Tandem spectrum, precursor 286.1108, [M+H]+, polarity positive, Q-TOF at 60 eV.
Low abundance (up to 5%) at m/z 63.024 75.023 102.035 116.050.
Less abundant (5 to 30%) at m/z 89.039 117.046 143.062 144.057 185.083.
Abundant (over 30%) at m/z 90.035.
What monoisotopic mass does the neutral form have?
285.1026
Annotated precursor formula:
C14H13FN5O+
Fragment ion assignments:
143.062 C6H8FN2O+, 75.023 C6H3+
Label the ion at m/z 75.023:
C6H3+
Which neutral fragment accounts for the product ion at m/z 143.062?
C8H5N3
What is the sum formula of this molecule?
C14H12FN5O
Equivalents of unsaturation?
11
Q: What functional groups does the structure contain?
benzene ring; pyrimidine; aryl fluoride
Deduced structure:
Cc1nc(C)c(F)c(Oc2ccc(-n3cncn3)cc2)n1
